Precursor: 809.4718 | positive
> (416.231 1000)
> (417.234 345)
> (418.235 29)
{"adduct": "[2M+Na]+", "formula": "C24H31N3O2", "instrument": "Bruker timsTOF Pro 2", "collision_energy": "40 eV", "ccs": "282.6"}
